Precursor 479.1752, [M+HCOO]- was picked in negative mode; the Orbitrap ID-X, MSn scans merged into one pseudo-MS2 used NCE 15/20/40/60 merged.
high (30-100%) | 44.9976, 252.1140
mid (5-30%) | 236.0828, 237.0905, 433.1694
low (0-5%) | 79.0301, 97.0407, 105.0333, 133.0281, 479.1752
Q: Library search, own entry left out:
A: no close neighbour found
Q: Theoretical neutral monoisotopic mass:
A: 434.1776
Q: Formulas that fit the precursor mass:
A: C12H26F3N8O4P (+0.7 ppm), C14H30ClF2N6O3P (-0.8 ppm), C24H26N4O2S (-1.5 ppm), C19H26F4N4OS (+1.5 ppm), C16H24F6N4O3 (+4.0 ppm); 94 CHNOPSFCl formulas within 5 ppm
Q: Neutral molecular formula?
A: C24H26N4O2S
Q: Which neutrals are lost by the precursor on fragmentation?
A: CH2O2 (formic acid from the adduct) to 433.1694
Q: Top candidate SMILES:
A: C(=O)(CCn1ccn2nc(-c3ccc(C(C)C)cc3)cc2c1=O)NCCc1cccs1
